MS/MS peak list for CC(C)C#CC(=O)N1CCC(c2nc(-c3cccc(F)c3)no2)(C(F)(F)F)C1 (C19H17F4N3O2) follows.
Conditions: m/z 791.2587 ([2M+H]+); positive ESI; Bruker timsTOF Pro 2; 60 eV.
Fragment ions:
> 95.049,999
> 396.133,513
> 67.054,157
> 163.031,73
> 166.048,55
> 232.093,21
